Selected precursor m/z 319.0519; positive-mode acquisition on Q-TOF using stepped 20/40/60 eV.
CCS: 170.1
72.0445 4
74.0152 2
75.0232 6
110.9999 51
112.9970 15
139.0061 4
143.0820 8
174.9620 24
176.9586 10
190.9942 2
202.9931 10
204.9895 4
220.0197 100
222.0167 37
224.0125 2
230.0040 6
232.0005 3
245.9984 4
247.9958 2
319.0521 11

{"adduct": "[M+H]+", "formula": "C12H15ClN2O4S", "fragments": "220.0197 C8H11ClNO2S+; 202.9931 C8H8ClO2S+; 174.9620 C6H4ClO2S+; 143.0820 C6H11N2O2+; 110.9999 C6H4Cl+", "groups": "amide; sulfone; benzene ring; aryl chloride", "name": "N'-[2-(4-chlorobenzenesulfonyl)ethyl]-N-ethylethanediamide", "smiles": "C(=O)(NCCS(=O)(=O)c1ccc(Cl)cc1)C(=O)NCC"}
